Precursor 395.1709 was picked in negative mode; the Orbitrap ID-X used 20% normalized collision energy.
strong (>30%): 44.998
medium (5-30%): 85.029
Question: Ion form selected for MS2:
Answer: [M+HCOO]-
Question: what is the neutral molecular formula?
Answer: C19H26O6
Question: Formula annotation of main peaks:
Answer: 85.029 C4H5O2-; 44.998 CHO2-
Question: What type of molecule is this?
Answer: Prenol lipids / Terpene lactones
Question: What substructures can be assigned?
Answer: ester, lactone, alcohol
Question: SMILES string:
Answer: C=C(C)C(=O)OC1CC(CO)CCCC(CO)=CC2OC(=O)C(=C)C21
Question: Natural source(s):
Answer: Sigesbeckia orientalis, Parkinsonia aculeata
